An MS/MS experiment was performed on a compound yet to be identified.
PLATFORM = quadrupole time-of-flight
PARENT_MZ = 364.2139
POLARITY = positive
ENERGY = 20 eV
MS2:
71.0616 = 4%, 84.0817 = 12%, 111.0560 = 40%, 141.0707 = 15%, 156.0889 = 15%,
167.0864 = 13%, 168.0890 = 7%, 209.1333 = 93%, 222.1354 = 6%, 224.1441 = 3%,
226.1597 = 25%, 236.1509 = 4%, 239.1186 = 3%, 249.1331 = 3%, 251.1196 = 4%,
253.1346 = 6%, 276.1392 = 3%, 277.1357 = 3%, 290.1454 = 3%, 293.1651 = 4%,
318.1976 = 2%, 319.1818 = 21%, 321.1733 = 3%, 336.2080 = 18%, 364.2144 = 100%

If [M+H]+ is correct, the neutral compound is 364.2139 - 1.0073 = 363.2066 Da.
We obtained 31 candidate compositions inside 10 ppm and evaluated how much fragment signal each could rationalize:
C18H26FN5O2 -1.2 ppm, 93%
C21H25N5O +2.0 ppm, 97%
C19H30N3O2P -2.6 ppm, 88%
best_formula=C21H25N5O ppm_error=+2.0 rdbe=12
Diagnostic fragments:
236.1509 C11H18N5O+, loss of C10H8
226.1597 C16H20N+, loss of C5H6N4O
222.1354 C10H16N5O+, loss of C11H10
209.1333 C16H17+, loss of C5H9N5O
168.0890 C6H10N5O+, loss of C15H16
167.0864 C13H11+, loss of C8H15N5O
156.0889 C5H10N5O+, loss of C16H16
141.0707 C11H9+, loss of C10H17N5O
84.0817 C5H10N+, loss of C16H16N4O
Parts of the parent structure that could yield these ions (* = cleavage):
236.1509 *CC1(C)CCCN1C(=O)c1cn(CCN)nn1
226.1597 *N1CCCC1(C)Cc1cccc2ccccc12
222.1354 *C1(C)CCCN1C(=O)c1cn(CCN)nn1
209.1333 *CCCC(*)(C)Cc1cccc2ccccc12
These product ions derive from CC1(Cc2cccc3ccccc23)CCCN1C(=O)c1cn(CCN)nn1, molecular formula C21H25N5O.
